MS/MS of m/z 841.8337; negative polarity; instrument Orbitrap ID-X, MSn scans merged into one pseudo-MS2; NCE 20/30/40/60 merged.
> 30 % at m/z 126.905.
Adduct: [M+Cl]-
Neutral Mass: 806.8647
Formula: C18H24I3N3O9
Class: Benzenoids > Benzene and substituted derivatives > Benzoic acids and derivatives
Smiles: O=C(NCC(O)CO)c1c(I)c(C(=O)NCC(O)CO)c(I)c(N(CCO)C(=O)CO)c1I
Name: ioversol
